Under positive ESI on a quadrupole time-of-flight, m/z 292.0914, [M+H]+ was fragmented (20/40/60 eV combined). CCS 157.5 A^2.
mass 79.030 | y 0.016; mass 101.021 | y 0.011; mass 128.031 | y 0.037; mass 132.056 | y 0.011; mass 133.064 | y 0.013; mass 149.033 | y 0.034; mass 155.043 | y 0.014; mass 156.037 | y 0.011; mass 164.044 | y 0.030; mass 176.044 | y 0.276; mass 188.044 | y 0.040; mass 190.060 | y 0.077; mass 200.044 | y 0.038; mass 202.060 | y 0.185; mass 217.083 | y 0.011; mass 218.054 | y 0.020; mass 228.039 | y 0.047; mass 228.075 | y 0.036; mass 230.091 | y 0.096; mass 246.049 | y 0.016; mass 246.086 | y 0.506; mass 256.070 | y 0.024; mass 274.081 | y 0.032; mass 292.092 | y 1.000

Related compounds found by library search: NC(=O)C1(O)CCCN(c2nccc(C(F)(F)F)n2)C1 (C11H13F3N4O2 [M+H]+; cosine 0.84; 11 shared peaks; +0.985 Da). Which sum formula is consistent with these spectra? C11H12F3N3O3. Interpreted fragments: 246.086 C10H11F3N3O+, 202.060 C8H7F3N3+, 176.044 C6H5F3N3+. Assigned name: 3-hydroxy-1-[6-(trifluoromethyl)pyridazin-3-yl]piperidine-3-carboxylic acid. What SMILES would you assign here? O=C(O)C1(O)CCCN(c2ccc(C(F)(F)F)nn2)C1.
